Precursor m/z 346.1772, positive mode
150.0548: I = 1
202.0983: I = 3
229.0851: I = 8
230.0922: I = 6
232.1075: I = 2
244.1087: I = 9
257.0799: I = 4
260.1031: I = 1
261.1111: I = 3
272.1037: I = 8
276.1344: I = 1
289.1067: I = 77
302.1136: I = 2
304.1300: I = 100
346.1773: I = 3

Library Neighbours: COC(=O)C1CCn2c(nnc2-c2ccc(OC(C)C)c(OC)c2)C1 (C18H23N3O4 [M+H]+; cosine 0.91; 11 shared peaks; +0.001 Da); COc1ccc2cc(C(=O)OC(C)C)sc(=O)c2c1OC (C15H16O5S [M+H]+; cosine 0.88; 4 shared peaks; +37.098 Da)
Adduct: [M+H]+
Candidate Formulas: C18H23N3O4 (+3.1 ppm), C14H29ClFNO5 (-5.5 ppm), C19H24FN3S (+7.0 ppm); 48 CHNOPSFCl formulas within 10 ppm
Formula: C18H23N3O4
Precursor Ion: C18H24N3O4+
Groups: ester, methoxy, benzene ring
Smiles: COC(=O)C1CCc2nnc(-c3ccc(OC(C)C)c(OC)c3)n2C1
Instrument: Bruker timsTOF Pro 2
Collision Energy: 40 eV
Ccs: 187.4
